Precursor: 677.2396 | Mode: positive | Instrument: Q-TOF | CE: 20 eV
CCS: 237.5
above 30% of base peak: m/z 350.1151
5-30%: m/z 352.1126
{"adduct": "[2M+Na]+", "formula": "C14H21N3O4S", "precursor_ion": "C28H42N6NaO8S2+"}
